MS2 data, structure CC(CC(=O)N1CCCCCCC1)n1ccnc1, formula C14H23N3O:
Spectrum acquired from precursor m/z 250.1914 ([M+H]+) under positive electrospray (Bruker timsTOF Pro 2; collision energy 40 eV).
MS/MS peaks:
# large [over 30%]
140.108 [C8H14NO+]	112.113 [C7H14N+]
# medium [5 to 30%]
84.081 [C5H10N+]	95.086 [C7H11+]	97.102 [C7H13+]	182.155 [C11H20NO+]	69.070 [C5H9+]	98.097 [C6H12N+]	98.061 [C5H8NO+]	70.066 [C4H8N+]
# small [up to 5%]
69.045 [C3H5N2+]	123.080 [C8H11O+]	122.097 [C8H12N+]	97.065 [C6H9O+]	67.055 [C5H7+]	111.081 [C7H11O+]
